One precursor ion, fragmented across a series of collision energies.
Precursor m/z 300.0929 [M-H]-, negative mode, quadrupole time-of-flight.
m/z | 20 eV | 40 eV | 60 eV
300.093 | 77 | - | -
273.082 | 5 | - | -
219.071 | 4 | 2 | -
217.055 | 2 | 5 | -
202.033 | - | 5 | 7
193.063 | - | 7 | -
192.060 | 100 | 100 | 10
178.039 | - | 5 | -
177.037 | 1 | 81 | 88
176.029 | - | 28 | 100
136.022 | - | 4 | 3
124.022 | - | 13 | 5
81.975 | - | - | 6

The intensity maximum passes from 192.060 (C9H10N3S-) at low energy to 176.029 (C8H6N3S-) at high energy.
Fragments	192.060 C9H10N3S-; 176.029 C8H6N3S-
Formula	C14H15N5OS
Smiles	CCc1cc2c(NCc3ccc(=O)[nH]n3)nc(C)nc2s1
